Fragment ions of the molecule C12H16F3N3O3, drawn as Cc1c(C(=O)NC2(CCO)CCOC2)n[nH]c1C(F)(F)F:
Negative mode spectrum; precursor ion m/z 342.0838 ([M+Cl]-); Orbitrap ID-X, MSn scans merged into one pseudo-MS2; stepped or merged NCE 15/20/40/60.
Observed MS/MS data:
**+++ 30-100%** 79.0300 [C4H3N2-] / 149.0331 [C5H4F3N2-] / 306.1071 [C12H15F3N3O3-]
**++ 5-30%** 68.9956 [CF3-] / 76.0002 / 109.0208 [C5H2FN2-] / 129.0270 [C5H3F2N2-]
**+ 0-5%** 41.9983 [CNO-] / 62.0035 [C4N-] / 65.0144 / 89.0145 [C5HN2-] / 192.0390 [C6H5F3N3O-] / 342.0841
